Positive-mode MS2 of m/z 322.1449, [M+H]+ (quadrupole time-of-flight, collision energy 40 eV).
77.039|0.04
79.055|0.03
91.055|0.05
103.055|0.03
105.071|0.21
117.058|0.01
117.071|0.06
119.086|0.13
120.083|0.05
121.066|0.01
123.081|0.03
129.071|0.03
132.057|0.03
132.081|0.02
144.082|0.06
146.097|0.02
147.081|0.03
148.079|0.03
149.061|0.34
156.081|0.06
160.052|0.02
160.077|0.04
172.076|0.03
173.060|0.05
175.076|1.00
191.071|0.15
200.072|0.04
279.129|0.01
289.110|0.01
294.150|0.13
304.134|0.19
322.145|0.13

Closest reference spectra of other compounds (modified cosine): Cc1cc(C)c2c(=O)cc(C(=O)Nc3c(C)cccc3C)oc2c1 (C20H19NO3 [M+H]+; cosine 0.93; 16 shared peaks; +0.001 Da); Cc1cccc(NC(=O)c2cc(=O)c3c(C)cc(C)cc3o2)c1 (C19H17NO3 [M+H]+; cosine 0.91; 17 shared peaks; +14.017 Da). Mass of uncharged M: 321.1365. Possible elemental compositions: C20H19NO3 (+3.5 ppm), C12H20F5NO3 (+4.0 ppm), C12H23N3O5S (+5.5 ppm), C15H28ClNS2 (+7.6 ppm); 37 CHNOPSFCl formulas within 10 ppm. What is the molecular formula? C20H19NO3. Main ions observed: 304.134 C20H18NO2+, 175.076 C11H11O2+, 105.071 C8H9+. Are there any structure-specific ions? 77.039 = phenyl. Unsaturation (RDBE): 12. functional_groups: amide, benzene ring. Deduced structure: Cc1ccc(C)c(NC(=O)c2cc(=O)c3c(C)cc(C)cc3o2)c1.
